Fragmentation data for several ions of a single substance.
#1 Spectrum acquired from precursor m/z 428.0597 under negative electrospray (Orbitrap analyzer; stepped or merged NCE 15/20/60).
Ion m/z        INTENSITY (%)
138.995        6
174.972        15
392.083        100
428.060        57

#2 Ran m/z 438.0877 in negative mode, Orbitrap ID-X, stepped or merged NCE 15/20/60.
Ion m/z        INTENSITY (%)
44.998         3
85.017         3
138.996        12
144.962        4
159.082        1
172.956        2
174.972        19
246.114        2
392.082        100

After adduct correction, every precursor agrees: 393.0903 from 428.0597 as [M+Cl]-, 393.0895 from 438.0877 as [M+HCOO]-.
Candidate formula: C20H21Cl2NO3. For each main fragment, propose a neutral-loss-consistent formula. from the [M+Cl]- precursor, 392.083 C20H20Cl2NO3-; 174.972 C7H5Cl2O-; 138.995 C7H4ClO-. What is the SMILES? O=C(NCC1(c2ccccc2)CCOCC1)C(O)c1cc(Cl)cc(Cl)c1.
